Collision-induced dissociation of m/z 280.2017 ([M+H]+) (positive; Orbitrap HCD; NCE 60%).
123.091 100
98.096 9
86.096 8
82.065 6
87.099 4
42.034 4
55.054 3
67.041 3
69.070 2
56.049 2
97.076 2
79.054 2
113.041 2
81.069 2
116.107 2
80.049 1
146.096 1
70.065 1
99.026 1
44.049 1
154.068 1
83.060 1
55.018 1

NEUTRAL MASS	279.1947
CANDIDATE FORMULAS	C15H25N3O2 (-0.9 ppm), C10H26ClN7 (+2.2 ppm), C8H22FN9O (+4.6 ppm); 4 CHNOPSFCl formulas within 5 ppm
FORMULA	C15H25N3O2
SMILES	CCC1CN(C(=O)CC(C)c2c(C)n[nH]c2C)CC1O
